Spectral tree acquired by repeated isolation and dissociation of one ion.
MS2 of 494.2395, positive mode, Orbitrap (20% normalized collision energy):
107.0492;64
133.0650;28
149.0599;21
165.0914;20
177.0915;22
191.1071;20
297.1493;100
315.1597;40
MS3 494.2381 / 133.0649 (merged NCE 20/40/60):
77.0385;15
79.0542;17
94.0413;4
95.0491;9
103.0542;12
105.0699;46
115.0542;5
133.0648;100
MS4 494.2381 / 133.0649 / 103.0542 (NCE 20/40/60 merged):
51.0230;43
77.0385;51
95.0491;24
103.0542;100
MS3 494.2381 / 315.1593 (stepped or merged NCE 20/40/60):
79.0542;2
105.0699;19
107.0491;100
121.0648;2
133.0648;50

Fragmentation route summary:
C25H36NO9+, minus C16H27NO8 gives C9H9O+, minus CH2O gives C8H7+
C25H36NO9+, minus C6H13NO5 gives C19H23O4+
1. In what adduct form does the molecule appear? [M+NH4]+
2. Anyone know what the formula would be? C25H32O9
3. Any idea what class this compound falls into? Linear diarylheptanoids
4. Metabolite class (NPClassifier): Shikimates and Phenylpropanoids / Diarylheptanoids / Linear diarylheptanoids
5. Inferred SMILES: O=C(CCc1ccc(O)cc1)CC(CCc1ccc(O)cc1)OC1OC(CO)C(O)C(O)C1O
6. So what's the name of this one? 1,7-bis(4-hydroxyphenyl)-5-[(2R,3R,4S,5S,6R)-3,4,5-trihydroxy-6-(hydroxymethyl)oxan-2-yl]oxyheptan-3-one
7. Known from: Betula platyphylla, Betula pendula, Alnus japonica, Betula papyrifera, among others
